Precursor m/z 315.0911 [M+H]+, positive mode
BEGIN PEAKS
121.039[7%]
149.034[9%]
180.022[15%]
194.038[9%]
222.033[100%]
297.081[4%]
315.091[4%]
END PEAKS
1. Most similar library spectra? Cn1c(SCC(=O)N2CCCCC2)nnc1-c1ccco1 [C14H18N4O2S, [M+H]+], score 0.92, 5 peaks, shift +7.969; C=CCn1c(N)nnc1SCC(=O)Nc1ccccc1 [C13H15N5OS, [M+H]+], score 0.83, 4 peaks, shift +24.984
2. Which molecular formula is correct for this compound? C15H14N4O2S
3. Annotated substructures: amide, thioether, benzene ring, furan
4. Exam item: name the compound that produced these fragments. 2-{[5-(furan-2-yl)-4-methyl-4H-1,2,4-triazol-3-yl]sulfanyl}-N-phenylacetamide
5. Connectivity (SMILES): Cn1c(SCC(=O)Nc2ccccc2)nnc1-c1ccco1
6. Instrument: Orbitrap ID-X
7. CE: NCE 30
